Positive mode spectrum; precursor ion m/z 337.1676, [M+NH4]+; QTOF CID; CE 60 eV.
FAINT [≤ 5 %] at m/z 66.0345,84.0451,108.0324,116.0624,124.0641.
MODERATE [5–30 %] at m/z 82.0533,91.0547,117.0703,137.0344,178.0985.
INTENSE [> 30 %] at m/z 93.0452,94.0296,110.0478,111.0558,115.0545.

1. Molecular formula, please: C16H21N3O2S
2. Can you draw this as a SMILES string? CCc1cnc(CN(C)C(=O)NCCc2cccc(O)c2)s1
